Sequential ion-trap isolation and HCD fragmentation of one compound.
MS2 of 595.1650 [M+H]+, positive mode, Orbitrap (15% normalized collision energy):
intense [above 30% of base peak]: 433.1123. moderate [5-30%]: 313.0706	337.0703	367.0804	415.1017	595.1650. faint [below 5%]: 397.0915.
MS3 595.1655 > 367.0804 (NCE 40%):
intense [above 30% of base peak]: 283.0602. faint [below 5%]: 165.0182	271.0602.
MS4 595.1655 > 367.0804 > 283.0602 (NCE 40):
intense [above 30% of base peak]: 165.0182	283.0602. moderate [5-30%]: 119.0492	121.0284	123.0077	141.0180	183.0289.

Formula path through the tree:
C27H31O15+ -(C7H16O8)-> C20H15O7+ -(C4H4O2)-> C16H11O5+
Question: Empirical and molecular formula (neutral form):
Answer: C27H30O15
Question: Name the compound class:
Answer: Phenylpropanoids and polyketides > Flavonoids
Question: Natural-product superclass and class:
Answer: Shikimates and Phenylpropanoids > Flavonoids
Question: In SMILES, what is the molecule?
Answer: O=c1cc(-c2ccc(O)cc2)oc2cc(O)c(C3OC(CO)C(O)C(O)C3OC3OC(CO)C(O)C(O)C3O)c(O)c12
Question: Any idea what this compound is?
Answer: Meloside A
